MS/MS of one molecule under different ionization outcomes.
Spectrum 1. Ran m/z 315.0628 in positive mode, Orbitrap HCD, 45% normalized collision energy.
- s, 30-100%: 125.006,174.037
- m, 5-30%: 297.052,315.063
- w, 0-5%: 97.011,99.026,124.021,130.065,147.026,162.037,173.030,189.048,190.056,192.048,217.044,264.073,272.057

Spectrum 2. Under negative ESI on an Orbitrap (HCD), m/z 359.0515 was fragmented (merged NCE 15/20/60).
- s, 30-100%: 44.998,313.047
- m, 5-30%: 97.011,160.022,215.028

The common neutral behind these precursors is 314.0555 from 315.0628 as [M+H]+, 314.0533 from 359.0515 as [M+HCOO]-.
1. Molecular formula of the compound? C16H14N2OS2
2. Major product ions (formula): from the [M+HCOO]- precursor, 313.047 C16H13N2OS2-; 215.028 C11H7N2OS-; 160.022 C9H6NS-; 97.011 C5H5S-
3. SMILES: Cc1ccc(C(=O)NCc2cncc(-c3cccs3)c2)s1
